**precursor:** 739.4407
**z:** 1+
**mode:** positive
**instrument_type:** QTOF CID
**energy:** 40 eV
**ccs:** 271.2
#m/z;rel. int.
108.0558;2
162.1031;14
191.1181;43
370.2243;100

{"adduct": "[2M+H]+", "formula": "C20H27N5O2", "precursor_ion": "C40H55N10O4+", "groups": "ester, pyridine, piperidine", "smiles": "c1ccnnc1N1CCC(OC(=O)c2ccc(N(CC)CCC)nc2)CC1"}
